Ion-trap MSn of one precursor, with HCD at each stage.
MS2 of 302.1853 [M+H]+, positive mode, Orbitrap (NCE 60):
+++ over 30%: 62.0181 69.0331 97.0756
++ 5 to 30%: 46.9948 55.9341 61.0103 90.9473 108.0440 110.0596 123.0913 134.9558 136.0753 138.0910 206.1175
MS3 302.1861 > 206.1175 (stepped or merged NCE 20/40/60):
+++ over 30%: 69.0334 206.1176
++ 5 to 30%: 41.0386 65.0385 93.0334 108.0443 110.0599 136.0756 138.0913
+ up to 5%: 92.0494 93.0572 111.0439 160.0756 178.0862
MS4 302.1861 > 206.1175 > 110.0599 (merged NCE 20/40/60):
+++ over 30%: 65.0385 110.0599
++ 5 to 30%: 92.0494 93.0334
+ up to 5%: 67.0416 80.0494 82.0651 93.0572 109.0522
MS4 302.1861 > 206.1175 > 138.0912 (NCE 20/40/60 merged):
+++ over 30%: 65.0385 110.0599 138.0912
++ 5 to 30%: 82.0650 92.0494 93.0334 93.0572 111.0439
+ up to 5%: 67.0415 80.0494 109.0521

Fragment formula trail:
C17H24N3O2+ -(C5H8N2)-> C12H16NO2+ -(C6H8O)-> C6H8NO+
C17H24N3O2+ -(C5H8N2)-> C12H16NO2+ -(C4H4O)-> C8H12NO+
- Molecular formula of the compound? C17H23N3O2
- Enter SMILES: CCOc1ccc(NC(=O)CC(C)n2nc(C)cc2C)cc1
